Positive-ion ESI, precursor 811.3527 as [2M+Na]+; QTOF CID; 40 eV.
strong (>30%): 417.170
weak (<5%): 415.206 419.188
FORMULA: C22H23FN4O2
